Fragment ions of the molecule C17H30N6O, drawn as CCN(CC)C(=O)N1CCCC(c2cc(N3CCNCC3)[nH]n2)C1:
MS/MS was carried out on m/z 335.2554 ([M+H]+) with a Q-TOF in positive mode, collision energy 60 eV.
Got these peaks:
72.045 : 12 [C3H6NO+]; 94.066 : 10 [C6H8N+]; 110.072 : 28 [C5H8N3+]; 119.062 : 9 [C7H7N2+]; 121.077 : 11 [C7H9N2+]; 122.072 : 100 [C6H8N3+]; 133.077 : 11 [C8H9N2+]; 136.089 : 17 [C7H10N3+]; 148.089 : 33 [C8H10N3+]; 150.067 : 10; 160.088 : 9 [C9H10N3+]; 162.103 : 35 [C9H12N3+]; 164.120 : 13 [C9H14N3+]; 165.115 : 10 [C8H13N4+]; 174.103 : 19 [C10H12N3+]; 176.119 : 38 [C10H14N3+]; 191.129 : 16 [C10H15N4+]; 202.099 : 16 [C11H12N3O+]; 219.124 : 68 [C11H15N4O+]; 262.166 : 14 [C13H20N5O+]
CCS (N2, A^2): 186.4
